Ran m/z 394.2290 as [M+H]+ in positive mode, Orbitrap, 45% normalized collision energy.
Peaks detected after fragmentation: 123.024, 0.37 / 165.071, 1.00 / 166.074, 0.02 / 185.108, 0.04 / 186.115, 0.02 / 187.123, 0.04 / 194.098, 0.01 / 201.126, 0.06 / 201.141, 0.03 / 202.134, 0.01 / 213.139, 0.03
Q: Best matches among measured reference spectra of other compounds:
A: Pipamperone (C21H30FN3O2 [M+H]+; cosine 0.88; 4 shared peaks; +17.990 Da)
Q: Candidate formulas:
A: C24H28FN3O (+0.2 ppm), C13H31ClF3N7O (-3.4 ppm), C19H31N5O2S (+4.8 ppm); 26 CHNOPSFCl formulas within 5 ppm
Q: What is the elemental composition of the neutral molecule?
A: C24H28FN3O
Q: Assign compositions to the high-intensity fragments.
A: 213.139 C14H17N2+, 187.123 C12H15N2+, 185.108 C12H13N2+, 165.071 C10H10FO+, 123.024 C7H4FO+
Q: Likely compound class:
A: Organic oxygen compounds > Organooxygen compounds > Carbonyl compounds
Q: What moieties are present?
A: ketone, tertiary amine, aniline nitrogen, benzene ring, piperidine, aryl fluoride
Q: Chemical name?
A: lumateperone
Q: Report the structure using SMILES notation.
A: CN1CCN2c3c(cccc31)C1CN(CCCC(=O)c3ccc(F)cc3)CCC12
